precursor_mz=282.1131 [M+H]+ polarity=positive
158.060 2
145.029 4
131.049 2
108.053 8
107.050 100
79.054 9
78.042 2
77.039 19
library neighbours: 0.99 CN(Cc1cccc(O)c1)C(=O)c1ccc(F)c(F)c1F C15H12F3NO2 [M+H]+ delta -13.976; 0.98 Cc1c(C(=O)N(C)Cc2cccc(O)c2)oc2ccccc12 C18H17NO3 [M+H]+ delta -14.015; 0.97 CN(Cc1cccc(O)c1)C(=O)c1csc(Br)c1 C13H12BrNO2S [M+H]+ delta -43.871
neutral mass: 281.1052
formula: C17H15NO3
smiles: CN(Cc1cccc(O)c1)C(=O)c1cc2ccccc2o1
instrument: Bruker timsTOF Pro 2
collision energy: 40 eV
ccs: 165.4
